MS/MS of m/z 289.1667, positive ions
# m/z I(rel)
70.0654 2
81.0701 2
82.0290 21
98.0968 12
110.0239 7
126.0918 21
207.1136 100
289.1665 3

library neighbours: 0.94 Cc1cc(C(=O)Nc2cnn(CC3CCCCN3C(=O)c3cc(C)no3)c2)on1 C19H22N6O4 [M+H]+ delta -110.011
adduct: [M+H]+
candidate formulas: C8H20N10S (+0.4 ppm), C10H23F3N4S (-0.4 ppm), C15H20N4O2 (+2.8 ppm), C9H22F2N4O4 (-5.2 ppm), C10H20F4N4O (+7.3 ppm); 16 CHNOPSFCl formulas within 10 ppm
formula: C15H20N4O2
smiles: Cc1cnn(CC2CCCCN2C(=O)c2cc(C)no2)c1
instrument: Bruker timsTOF Pro 2
collision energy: 20/40/60 eV combined
ccs: 169.2
